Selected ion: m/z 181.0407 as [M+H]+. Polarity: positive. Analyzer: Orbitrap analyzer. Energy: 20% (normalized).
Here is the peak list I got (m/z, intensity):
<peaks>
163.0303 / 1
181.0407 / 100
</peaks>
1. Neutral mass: 180.0335
2. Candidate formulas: C8H5FN2O2 (-0.5 ppm), C9H9O2P (-3.3 ppm), C10H9ClO (-4.3 ppm)
3. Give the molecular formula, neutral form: C8H5FN2O2
4. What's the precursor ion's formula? C8H6FN2O2+
5. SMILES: O=C(O)c1cc(F)cc2[nH]cnc12
